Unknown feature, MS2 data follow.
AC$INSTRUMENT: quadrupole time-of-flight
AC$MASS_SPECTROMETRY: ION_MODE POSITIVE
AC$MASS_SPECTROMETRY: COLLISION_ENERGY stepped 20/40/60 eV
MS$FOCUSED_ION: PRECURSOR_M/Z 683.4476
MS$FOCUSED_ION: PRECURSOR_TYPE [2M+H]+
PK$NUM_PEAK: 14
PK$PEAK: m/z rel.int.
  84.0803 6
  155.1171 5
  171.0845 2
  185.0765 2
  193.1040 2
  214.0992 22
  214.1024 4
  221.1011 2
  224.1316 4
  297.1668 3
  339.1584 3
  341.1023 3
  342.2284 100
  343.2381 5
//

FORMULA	C19H27N5O
SMILES	CC(NC(=O)N1CCCC(N(C)C)C1)c1cccc(-n2ccnc2)c1
NAME	3-(dimethylamino)-N-{1-[3-(1H-imidazol-1-yl)phenyl]ethyl}piperidine-1-carboxamide
